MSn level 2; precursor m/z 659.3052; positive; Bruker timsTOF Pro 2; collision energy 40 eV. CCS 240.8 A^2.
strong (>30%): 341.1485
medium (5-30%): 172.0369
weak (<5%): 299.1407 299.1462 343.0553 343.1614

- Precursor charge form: [2M+Na]+
- What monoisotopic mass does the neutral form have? 318.1580
- Chemical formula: C17H22N2O4
- formula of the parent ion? C34H44N4NaO8+
- Enter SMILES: Cc1ccn(CC(=O)N2C(C(=O)O)CC3CCCCC32)c(=O)c1
- Compound: 1-[2-(4-methyl-2-oxo-1,2-dihydropyridin-1-yl)acetyl]-octahydro-1H-indole-2-carboxylic acid
